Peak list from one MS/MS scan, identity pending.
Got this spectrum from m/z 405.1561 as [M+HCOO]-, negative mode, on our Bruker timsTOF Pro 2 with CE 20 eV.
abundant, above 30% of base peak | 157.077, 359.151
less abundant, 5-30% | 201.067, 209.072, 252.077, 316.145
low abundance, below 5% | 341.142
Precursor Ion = C22H21N4O4-
Fragments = 359.151 C21H19N4O2-, 209.072 C13H9N2O-, 157.077 C10H9N2-
Formula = C21H20N4O2
Groups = amide, benzene ring, pyrazole
Smiles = c1cccc(-n2cc(C(=O)N3Cc4ccccc4CC3C(N)=O)cn2)c1C
